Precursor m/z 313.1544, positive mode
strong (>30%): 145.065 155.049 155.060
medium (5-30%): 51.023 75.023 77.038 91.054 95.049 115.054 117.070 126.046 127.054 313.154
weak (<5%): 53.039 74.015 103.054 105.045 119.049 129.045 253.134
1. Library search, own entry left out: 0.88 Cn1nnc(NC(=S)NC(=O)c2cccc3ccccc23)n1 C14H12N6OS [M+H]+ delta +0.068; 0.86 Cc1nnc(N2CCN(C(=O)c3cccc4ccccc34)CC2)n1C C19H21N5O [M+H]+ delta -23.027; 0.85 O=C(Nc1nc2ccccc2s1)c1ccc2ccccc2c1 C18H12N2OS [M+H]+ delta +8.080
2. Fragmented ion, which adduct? [M+H]+
3. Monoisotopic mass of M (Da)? 312.1474
4. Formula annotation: C18H20N2O3
5. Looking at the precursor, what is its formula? C18H21N2O3+
6. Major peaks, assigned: 155.049 C11H7O+, 127.054 C10H7+, 126.046 C10H6+, 95.049 C6H7O+, 51.023 C4H3+
7. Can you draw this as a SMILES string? O=C(O)CCN1CCN(C(=O)c2cccc3ccccc23)CC1
8. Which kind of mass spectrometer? Orbitrap ID-X, MSn scans merged into one pseudo-MS2
9. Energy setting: merged NCE 20/30/40/60
